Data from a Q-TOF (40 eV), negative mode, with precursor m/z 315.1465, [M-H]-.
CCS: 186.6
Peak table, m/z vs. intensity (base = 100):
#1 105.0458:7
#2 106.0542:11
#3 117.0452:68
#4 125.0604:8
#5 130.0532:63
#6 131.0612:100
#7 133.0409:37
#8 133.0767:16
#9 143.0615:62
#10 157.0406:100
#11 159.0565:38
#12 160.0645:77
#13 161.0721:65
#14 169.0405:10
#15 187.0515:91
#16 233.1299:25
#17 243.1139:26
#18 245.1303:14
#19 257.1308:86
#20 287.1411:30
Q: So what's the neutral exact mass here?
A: 316.1535
Q: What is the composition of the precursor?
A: C16H19N4O3-
Q: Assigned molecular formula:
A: C16H20N4O3
Q: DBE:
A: 9
Q: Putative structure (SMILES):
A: O=C(CC1CCCCO1)Nc1ccc(-n2cc(CO)nn2)cc1
